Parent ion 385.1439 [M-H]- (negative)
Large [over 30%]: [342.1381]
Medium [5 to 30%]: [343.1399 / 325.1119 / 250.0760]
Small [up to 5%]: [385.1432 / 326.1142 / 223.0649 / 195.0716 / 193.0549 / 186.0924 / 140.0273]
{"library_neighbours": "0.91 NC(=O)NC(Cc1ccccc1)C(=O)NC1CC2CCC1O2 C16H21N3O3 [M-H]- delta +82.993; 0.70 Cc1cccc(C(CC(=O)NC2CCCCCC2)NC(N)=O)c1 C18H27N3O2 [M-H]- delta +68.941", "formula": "C20H23ClN4O2", "fragments": "342.1381 C19H21ClN3O-; 325.1119 C19H18ClN2O-; 250.0760 C12H13ClN3O-; 186.0924 C12H12NO-; 140.0273 C7H7ClN-", "smiles": "NC(=O)NC(Cc1ccccc1)C(=O)NC1CCN(c2ccc(Cl)cc2)C1", "instrument": "Bruker timsTOF Pro 2", "collision_energy": "stepped 20/40/60 eV", "ccs": "199.3"}
